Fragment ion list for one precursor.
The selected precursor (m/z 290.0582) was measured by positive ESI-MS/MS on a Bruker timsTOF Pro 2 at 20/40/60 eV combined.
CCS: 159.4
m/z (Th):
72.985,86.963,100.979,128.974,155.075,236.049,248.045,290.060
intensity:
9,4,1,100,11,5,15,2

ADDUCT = [M+H-CH3OH]+
FORMULA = C16H16ClNO4
SMILES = COC(=O)CCN(C(=O)c1ccoc1Cl)c1ccccc1C
